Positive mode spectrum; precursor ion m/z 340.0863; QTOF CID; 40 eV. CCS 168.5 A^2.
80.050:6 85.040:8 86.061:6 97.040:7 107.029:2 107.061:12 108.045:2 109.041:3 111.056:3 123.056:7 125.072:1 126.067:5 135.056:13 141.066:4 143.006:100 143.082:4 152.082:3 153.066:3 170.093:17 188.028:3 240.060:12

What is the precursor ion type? [M+H]+
What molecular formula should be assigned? C15H15ClFN3O3
Write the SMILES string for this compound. Fc1ccc(CC(=O)NC2COCC2Oc2cn[nH]c2)cc1Cl
